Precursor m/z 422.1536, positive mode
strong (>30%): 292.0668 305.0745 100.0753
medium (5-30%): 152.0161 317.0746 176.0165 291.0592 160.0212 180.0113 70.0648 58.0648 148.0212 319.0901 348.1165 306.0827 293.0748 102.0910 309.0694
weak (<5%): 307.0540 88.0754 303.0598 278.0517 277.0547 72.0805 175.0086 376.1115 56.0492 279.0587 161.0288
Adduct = [M+H]+
Neutral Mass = 421.1460
Formula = C23H23N3O3S
Precursor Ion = C23H24N3O3S+
Smiles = ON=c1cc(-c2cc3sccc3cn2)oc2ccc(CCCN3CCOCC3)cc12
Name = Foliglurax
Instrument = Orbitrap ID-X
Collision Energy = NCE 60
